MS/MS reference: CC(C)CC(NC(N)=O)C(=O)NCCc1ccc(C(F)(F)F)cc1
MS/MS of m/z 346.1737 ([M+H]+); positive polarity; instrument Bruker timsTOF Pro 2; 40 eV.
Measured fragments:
"86.097","100" (C5H12N+) / "129.103","15" (C6H13N2O+) /
"133.045","6" (C9H6F+) / "150.071","3" (C9H9FN+) /
"153.052","23" / "165.999","4" /
"173.057","30" (C9H8F3+) / "176.050","5" (C10H7FNO+) /
"190.085","5" (C9H11F3N+)
Ion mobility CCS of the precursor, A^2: 175.8
